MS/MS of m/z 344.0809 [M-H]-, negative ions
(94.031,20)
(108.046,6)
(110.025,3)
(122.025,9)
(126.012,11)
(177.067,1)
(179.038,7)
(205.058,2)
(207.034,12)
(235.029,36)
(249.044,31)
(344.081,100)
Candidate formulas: C17H16ClN3O3 (+0.5 ppm), C15H18ClF2N3S (+1.1 ppm), C13H17F2N5S2 (-3.4 ppm), C11H23NO7S2 (-9.9 ppm); 83 CHNOPSFCl formulas within 10 ppm. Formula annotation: C17H16ClN3O3. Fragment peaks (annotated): 249.044 C12H10ClN2O2-, 235.029 C11H8ClN2O2-, 207.034 C10H8ClN2O-, 126.012 C6H5ClN-, 94.031 C5H4NO-. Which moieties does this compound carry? amide, lactam, benzene ring, pyridine, aryl chloride. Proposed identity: N-[1-(3-chlorophenyl)-2-oxopyrrolidin-3-yl]-2-(2-oxo-1,2-dihydropyridin-1-yl)acetamide. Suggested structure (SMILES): c1ccc(Cl)cc1N1CCC(NC(=O)Cn2ccccc2=O)C1=O. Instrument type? Bruker timsTOF Pro 2. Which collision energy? 20 eV. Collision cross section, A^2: 184.8.
